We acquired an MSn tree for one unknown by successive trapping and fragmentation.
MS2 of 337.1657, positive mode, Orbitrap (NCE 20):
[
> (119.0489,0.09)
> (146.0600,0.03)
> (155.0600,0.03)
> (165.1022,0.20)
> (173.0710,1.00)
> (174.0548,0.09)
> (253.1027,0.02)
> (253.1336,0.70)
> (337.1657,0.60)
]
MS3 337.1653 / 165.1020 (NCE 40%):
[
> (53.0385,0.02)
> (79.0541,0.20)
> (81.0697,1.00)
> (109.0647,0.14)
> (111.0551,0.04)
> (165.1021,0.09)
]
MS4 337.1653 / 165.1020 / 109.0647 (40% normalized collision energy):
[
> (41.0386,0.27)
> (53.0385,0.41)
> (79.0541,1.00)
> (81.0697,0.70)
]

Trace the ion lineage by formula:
C19H21N4O2+, minus C10H8N2O gives C9H13N2O+, minus C2H4N2 gives C7H9O+
Adduct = [M+H]+
Formula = C19H20N4O2
Smiles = c1cc2ccccc2nc1C(=O)NC1(c2nc(C)no2)CCCCC1
